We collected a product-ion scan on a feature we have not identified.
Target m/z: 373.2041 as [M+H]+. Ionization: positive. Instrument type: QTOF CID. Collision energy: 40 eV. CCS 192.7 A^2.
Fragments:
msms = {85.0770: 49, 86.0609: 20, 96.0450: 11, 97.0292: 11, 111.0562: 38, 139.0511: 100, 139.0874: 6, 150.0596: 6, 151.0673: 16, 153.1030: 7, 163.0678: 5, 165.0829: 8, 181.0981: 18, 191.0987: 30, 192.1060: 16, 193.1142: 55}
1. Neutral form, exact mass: 372.1962
2. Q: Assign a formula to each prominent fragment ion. 193.1142 C11H14FN2+, 139.0511 C6H7N2O2+, 85.0770 C4H9N2+
3. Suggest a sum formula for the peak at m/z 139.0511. C6H7N2O2+
4. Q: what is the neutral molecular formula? C20H25FN4O2
5. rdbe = 10
6. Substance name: 1-(4-cyclopropyl-7-fluoro-1,2,3,4-tetrahydroquinoxalin-1-yl)-4-(3-propyl-1,2,4-oxadiazol-5-yl)butan-1-one
7. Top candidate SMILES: CCCc1noc(CCCC(=O)N2CCN(C3CC3)c3ccc(F)cc32)n1
